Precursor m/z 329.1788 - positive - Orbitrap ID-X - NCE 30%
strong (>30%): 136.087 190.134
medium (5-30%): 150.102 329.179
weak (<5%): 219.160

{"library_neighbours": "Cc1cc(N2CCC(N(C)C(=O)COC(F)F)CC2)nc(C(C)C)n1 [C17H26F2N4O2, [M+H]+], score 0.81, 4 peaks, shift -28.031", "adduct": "[M+H]+", "formula": "C18H24N4S", "smiles": "Cc1cc(C)nc(N2CCC(N3CCc4sccc4C3)CC2)n1"}
